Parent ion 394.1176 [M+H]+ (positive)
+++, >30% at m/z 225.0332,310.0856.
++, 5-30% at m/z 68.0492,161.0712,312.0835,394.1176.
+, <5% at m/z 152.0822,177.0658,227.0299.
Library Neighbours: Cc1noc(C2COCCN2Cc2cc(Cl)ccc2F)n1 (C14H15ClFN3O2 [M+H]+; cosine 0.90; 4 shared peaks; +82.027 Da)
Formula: C16H19N5O5S
Smiles: Cc1noc(C2CC(O)CN2S(=O)(=O)c2ccc3c(c2)n(C)c(=O)n3C)n1
Instrument: Bruker timsTOF Pro 2
Collision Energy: 20 eV
Ccs: 191.1
